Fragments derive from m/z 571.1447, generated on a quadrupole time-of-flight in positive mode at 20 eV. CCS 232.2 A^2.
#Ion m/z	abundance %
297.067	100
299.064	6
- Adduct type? [2M+Na]+
- Neutral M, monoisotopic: 274.0776
- So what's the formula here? C14H14N2O2S
